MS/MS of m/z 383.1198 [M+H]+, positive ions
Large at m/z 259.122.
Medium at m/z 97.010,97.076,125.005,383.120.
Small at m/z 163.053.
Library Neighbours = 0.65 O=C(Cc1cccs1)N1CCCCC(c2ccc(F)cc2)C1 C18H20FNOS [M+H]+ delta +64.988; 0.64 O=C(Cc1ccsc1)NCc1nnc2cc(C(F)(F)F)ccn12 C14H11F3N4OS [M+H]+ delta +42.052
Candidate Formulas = C16H22N4O3S2 (-2.1 ppm), C19H16ClFN6 (+4.2 ppm), C12H24ClN6O2PS (+4.6 ppm), C10H19ClF4N6O3 (-4.7 ppm); 80 CHNOPSFCl formulas within 5 ppm
Formula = C16H22N4O3S2
Groups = amide; sulfonamide; thiophene; imidazole
Smiles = Cc1nc(S(=O)(=O)N2CCCN(C(=O)Cc3cccs3)CC2)cn1C
Instrument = Orbitrap ID-X
Collision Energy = 30% (normalized)
